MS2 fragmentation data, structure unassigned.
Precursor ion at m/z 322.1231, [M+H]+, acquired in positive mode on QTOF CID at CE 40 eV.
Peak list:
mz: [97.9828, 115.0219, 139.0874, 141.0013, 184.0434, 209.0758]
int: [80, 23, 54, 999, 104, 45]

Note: [M+H]+ assumed; M = 322.1231 - 1.0073 = 321.1158 Da.
Formula: C15H19N3O3S, +3.5 ppm, RDBE 8 (one of 53 candidates at 10 ppm).
Fragment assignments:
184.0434 C8H10NO2S+, loss of C7H10N2O
141.0013 C6H5O2S+, loss of C9H15N3O
139.0874 C7H11N2O+, loss of C8H9NO2S
Possible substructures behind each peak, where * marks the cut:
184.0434 *CCN(*)C(=O)c1cc(OC)cs1
141.0013 *C(=O)c1cc(OC)cs1
139.0874 *OCC(*)c1c(C)n[nH]c1C
ID: COc1csc(C(=O)N2CCOCC2c2c(C)n[nH]c2C)c1  FORMULA: C15H19N3O3S
